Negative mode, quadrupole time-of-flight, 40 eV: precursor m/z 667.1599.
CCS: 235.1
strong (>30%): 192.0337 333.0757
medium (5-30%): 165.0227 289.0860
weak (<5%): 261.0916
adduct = [2M-H]-
formula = C15H15ClN4O3
smiles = Clc1cccc(-n2nc(C)c(C(=O)N3CCCC3C(=O)O)n2)c1
